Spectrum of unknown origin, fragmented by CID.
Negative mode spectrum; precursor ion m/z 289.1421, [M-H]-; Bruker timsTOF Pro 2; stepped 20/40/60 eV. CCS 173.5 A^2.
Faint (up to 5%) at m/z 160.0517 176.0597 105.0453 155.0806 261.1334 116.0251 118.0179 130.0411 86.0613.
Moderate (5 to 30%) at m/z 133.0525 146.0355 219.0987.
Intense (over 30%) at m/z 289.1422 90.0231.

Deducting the [M-H]- adduct from the precursor gives 289.1421 + 1.0073 = 290.1494 Da.
My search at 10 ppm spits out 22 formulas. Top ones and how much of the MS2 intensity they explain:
C13H18N6O2 +0.9 ppm, 100%
C8H19ClN10 +3.8 ppm, 93%
C11H17F3N6 +9.3 ppm, 91%
C13H18N6O2 was retained as the molecular formula: +0.9 ppm, RDBE 8, best fragment agreement.
The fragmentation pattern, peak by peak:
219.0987 C9H11N6O-, loss of C4H6O
146.0355 C7H4N3O-, loss of C6H13N3O
133.0525 C6H5N4-, loss of C7H12N2O2
Annotation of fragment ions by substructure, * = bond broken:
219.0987 *NCCNC(=O)c1cnc2c(c1)nnn2C
133.0525 *c1cnc2c(c1)nnn2C
Verdict: C(C)(C)C(=O)NCCNC(=O)c1cnc2c(c1)nnn2C (formula C13H18N6O2).
